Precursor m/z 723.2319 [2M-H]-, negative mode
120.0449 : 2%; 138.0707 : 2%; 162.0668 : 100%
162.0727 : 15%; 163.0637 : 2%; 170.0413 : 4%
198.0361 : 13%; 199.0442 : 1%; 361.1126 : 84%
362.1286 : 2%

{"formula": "C17H16F2N4O3", "precursor_ion": "C34H31F4N8O6-", "fragments": "162.0668 C8H8N3O-", "smiles": "Cn1nc(-c2ccco2)cc1NC(=O)NCc1cccc(OC(F)F)c1", "instrument": "Bruker timsTOF Pro 2", "collision_energy": "40 eV", "ccs": "255.1"}
